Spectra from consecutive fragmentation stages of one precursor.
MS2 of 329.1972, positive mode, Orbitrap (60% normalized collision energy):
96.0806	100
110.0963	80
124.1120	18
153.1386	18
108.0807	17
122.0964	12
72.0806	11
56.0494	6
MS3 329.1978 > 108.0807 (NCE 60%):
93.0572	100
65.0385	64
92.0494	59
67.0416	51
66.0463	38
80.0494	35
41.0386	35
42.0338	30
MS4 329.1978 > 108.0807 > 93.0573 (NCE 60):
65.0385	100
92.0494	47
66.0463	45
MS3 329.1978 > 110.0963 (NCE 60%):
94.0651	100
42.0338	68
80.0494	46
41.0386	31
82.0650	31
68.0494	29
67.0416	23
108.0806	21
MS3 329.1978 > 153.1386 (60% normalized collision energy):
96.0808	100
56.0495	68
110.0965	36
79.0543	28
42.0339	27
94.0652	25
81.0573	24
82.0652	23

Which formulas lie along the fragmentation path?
C18H25N4O2+ -(C11H15N3O2)-> C7H10N+ -(CH3)-> C6H7N+
C18H25N4O2+ -(C11H13N3O2)-> C7H12N+
C18H25N4O2+ -(C9H8N2O2)-> C9H17N2+
How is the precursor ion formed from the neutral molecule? [M+H]+
Molecular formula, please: C18H24N4O2
Output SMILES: COc1ccc(-c2noc(C(C)N3CCC4(CCNC4)C3)n2)cc1
